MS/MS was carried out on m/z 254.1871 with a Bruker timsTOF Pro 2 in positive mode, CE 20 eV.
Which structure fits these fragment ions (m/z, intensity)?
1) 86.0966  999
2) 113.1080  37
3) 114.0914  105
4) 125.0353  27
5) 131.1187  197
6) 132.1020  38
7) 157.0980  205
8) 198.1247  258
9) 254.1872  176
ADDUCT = [M+H]+
NEUTRAL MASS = 253.1790
PRECURSOR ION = C13H24N3O2+
FRAGMENTS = 198.1247 C9H16N3O2+, 131.1187 C6H15N2O+, 86.0966 C5H12N+
NEUTRAL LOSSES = C4H8 (butene) to 198.1247
FORMULA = C13H23N3O2
RDBE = 4
GROUPS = amide; tertiary amine
SMILES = CCN(CC)CC(=O)Nc1cc(C(C)(C)C)no1
